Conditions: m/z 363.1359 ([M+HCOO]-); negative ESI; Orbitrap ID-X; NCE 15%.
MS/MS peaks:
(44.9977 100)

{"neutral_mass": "318.1368", "candidate_formulas": "C13H23F4O2P (+1.6 ppm), C11H20FN6O2P (+2.4 ppm), C20H18N2O2 (+2.7 ppm), C10H19FN8OS (-3.0 ppm), C17H22ClF3 (+4.7 ppm); 23 CHNOPSFCl formulas within 5 ppm", "formula": "C20H18N2O2", "smiles": "c1ccc2c(c1)c1ccccc1n2CC(O)COc1ccccn1"}
